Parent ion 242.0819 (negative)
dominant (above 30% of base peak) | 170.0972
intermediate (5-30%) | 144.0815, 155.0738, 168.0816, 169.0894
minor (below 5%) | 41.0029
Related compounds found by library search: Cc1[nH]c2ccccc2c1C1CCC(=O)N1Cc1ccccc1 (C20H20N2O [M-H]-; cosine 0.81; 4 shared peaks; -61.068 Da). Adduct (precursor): [M-H]-. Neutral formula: C14H13NO3. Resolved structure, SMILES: Cc1ccc(-n2cc(C(=O)O)ccc2=O)cc1C. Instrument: Orbitrap ID-X. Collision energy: NCE 60.
